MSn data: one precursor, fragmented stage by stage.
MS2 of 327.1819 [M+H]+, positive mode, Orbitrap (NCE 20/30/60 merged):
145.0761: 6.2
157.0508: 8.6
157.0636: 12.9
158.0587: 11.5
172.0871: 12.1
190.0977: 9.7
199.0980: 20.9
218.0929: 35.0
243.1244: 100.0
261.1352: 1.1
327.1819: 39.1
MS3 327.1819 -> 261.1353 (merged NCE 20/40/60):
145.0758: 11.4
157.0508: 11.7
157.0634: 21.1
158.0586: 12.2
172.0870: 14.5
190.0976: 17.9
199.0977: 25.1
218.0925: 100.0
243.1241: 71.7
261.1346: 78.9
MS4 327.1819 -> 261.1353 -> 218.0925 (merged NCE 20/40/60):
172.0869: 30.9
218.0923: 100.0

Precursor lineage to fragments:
C18H23N4O2+ -(C5H6)-> C13H17N4O2+ -(C2H5N)-> C11H12N3O2+
1. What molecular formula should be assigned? C18H22N4O2
2. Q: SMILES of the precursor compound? C1CC1Cc1nc2nccc(C(=O)N3CCOCC34CCC4)c2[nH]1
